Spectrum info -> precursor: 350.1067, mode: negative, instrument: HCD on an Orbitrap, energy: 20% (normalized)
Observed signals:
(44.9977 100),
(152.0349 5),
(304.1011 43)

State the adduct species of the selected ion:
[M+HCOO]-
Formula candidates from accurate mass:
C16H19NO3S (-0.2 ppm), C11H20ClN5OS (+2.6 ppm), C16H17ClFN3 (-3.3 ppm), C13H20FNO4S (-4.0 ppm); 21 CHNOPSFCl formulas within 5 ppm
Based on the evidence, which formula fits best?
C16H19NO3S
Assign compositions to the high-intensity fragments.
304.1011 C16H18NO3S-, 152.0349 C7H6NO3-
Parent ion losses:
CH2O2 (formic acid from the adduct) to 304.1011
Tentative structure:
O=C(NCC(O)c1ccoc1)C1(c2cccs2)CCCC1
